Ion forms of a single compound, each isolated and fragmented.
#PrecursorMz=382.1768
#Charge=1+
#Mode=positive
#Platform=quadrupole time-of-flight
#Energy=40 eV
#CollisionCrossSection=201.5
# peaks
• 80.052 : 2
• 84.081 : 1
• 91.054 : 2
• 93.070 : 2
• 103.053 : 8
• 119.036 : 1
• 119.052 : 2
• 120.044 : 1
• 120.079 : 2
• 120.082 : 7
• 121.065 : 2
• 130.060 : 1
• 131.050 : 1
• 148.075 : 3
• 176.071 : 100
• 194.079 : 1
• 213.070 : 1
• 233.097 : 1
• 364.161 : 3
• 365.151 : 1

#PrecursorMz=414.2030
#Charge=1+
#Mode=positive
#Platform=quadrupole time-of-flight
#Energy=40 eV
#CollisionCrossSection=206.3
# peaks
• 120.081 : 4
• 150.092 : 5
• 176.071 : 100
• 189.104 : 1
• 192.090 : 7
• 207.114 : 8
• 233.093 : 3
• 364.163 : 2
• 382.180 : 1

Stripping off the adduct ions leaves 413.1957 from 382.1768 as [M+H-CH3OH]+; 413.1957 from 414.2030 as [M+H]+.
Question: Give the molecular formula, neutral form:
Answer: C22H27N3O5
Question: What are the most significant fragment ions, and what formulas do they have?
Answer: from the [M+H-CH3OH]+ precursor, 176.071 C10H10NO2+; 120.082 C8H10N+; 103.053 C8H7+
Question: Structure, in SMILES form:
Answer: CCCc1c(C(=O)Nc2ccc(OC)c(N3CCCC3=O)c2)[nH]c(C)c1C(=O)OC
